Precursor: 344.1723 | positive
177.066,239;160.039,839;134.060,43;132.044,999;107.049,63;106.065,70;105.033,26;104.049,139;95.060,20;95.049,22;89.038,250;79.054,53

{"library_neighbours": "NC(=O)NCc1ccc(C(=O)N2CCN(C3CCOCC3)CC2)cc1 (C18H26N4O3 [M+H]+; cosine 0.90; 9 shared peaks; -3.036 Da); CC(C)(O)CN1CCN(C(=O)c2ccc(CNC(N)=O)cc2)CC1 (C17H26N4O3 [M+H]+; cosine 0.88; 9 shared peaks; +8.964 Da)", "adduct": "[M+H]+", "formula": "C17H21N5O3", "groups": "amide; urea; benzene ring; piperidine", "smiles": "Cc1noc(C2CCN(C(=O)c3ccc(CNC(N)=O)cc3)CC2)n1", "instrument": "Orbitrap ID-X", "collision_energy": "60% (normalized)"}
